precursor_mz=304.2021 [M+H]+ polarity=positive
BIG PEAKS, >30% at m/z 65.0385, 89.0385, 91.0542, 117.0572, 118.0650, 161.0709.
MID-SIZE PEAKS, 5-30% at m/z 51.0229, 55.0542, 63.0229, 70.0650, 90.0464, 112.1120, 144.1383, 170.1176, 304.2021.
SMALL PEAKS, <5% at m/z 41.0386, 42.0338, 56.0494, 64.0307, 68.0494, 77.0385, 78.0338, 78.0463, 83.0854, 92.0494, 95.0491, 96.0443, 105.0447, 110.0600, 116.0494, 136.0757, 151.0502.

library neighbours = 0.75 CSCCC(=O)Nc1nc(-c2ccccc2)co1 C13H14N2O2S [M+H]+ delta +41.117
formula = C17H25N3O2
fragments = 161.0709 C9H9N2O+; 118.0650 C8H8N+; 91.0542 C7H7+
smiles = COC1CCN(C(=O)Nc2cccc(C3CC3)n2)CC1(C)C
instrument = Orbitrap ID-X, MSn scans merged into one pseudo-MS2
collision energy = NCE 20/30/40/60 merged
